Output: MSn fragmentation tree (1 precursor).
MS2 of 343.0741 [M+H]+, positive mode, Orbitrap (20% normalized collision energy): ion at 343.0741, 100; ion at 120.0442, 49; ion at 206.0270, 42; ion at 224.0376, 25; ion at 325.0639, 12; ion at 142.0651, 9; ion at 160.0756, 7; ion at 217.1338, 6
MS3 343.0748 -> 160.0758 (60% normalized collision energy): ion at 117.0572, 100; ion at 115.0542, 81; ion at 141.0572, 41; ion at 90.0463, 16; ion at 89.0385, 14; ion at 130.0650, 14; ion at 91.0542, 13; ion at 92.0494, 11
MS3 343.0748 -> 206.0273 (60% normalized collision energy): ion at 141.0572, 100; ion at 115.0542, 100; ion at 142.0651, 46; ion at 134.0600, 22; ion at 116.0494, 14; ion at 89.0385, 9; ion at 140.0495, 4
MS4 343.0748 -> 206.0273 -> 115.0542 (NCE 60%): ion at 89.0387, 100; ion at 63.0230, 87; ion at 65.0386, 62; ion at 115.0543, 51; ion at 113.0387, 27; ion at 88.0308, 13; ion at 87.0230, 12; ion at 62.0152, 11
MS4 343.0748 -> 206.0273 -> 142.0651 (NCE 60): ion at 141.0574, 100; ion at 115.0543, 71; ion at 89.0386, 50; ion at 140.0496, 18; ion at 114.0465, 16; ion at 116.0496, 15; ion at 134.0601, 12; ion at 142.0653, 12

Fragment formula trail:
C17H15N2O4S+ -(C7H7NO2)-> C10H8NO2S+ -(O2S)-> C10H8N+
Formula: C17H14N2O4S
Smiles: Cc1cc(S(=O)(=O)Nc2cccc(C(=O)O)c2)c2ncccc2c1
